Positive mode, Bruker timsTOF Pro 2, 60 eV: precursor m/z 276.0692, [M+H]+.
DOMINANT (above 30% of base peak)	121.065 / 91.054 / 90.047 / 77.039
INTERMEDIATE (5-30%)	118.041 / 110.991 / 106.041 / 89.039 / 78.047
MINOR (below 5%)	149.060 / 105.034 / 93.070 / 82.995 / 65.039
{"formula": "C14H13NO3S", "precursor_ion": "C14H14NO3S+", "fragments": "121.065 C8H9O+; 91.054 C7H7+; 90.047 C7H6+; 78.047 C6H6+; 77.039 C6H5+", "groups": "ester; amide; methoxy; benzene ring; thiophene", "smiles": "COC(=O)c1ccc(CNC(=O)c2ccsc2)cc1", "name": "methyl 4-{[(thiophen-3-yl)formamido]methyl}benzoate"}
